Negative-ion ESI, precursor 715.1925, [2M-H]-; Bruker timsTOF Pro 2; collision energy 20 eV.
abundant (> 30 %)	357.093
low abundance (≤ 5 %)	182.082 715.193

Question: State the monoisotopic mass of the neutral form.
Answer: 358.0999
Question: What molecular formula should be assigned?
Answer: C15H19FN2O5S
Question: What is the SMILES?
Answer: c1(F)ccc(S(=O)(=O)NCCC(=O)NC(CC2CC2)C(=O)O)cc1
Question: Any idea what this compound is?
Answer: 3-cyclopropyl-2-[3-(4-fluorobenzenesulfonamido)propanamido]propanoic acid
